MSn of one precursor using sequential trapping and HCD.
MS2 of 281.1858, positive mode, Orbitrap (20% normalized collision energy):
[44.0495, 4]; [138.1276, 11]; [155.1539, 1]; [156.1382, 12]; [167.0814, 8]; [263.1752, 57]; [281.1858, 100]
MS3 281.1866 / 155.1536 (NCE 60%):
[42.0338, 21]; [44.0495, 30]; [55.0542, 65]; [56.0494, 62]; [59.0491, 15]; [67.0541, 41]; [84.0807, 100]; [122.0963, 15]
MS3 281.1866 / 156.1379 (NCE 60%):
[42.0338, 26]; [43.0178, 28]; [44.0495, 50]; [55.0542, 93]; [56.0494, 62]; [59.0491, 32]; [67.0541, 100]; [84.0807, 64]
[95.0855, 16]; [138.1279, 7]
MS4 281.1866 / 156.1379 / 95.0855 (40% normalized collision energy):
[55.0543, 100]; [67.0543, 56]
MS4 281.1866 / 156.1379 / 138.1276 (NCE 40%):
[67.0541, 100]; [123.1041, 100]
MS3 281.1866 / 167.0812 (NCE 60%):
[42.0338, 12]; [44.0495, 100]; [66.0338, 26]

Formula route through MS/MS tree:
C15H25N2O3+, minus C6H7NO2 gives C9H18NO+, minus C2H7NO gives C7H11+
C15H25N2O3+, minus C6H7NO2 gives C9H18NO+, minus H2O gives C9H16N+
C15H25N2O3+, minus C7H14O gives C8H11N2O2+
{"adduct": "[M+H]+", "formula": "C15H24N2O3", "smiles": "CC(C)(O)C1CCN(Cc2noc3c2COCC3)CC1"}
